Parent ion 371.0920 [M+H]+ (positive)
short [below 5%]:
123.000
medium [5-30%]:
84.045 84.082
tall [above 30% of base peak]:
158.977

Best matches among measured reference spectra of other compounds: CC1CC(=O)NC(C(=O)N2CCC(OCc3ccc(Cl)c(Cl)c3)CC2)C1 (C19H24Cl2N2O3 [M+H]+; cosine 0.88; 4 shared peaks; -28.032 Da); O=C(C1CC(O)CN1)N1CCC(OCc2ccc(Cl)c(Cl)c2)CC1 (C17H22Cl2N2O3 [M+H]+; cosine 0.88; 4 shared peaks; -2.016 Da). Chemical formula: C17H20Cl2N2O3. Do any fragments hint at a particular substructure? 84.082 = tetrahydropyridinium (piperidine type). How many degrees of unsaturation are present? 8. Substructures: amide; lactam; benzene ring; piperidine; aryl chloride. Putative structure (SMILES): O=C1CCC(C(=O)N2CCC(OCc3ccc(Cl)c(Cl)c3)CC2)N1. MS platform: Bruker timsTOF Pro 2. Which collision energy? 40 eV. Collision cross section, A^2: 185.9.
